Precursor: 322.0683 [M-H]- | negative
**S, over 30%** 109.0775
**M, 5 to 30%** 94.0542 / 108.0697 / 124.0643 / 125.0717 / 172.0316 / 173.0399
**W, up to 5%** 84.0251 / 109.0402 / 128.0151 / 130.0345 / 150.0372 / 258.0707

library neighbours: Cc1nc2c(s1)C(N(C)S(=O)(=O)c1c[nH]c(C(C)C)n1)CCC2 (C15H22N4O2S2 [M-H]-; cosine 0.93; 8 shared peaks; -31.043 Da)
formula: C11H15F2N3O4S
precursor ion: C11H14F2N3O4S-
fragments: 150.0372 C5H6F2NO2-, 109.0775 C6H9N2-, 108.0697 C6H8N2-, 94.0542 C5H6N2-
groups: carboxylic acid; sulfonamide; pyrrolidine; imidazole
smiles: c1(S(=O)(=O)N2CC(F)(F)CC2C(=O)O)c[nH]c(C(C)C)n1
instrument: Bruker timsTOF Pro 2
collision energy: 40 eV
ccs: 163.8
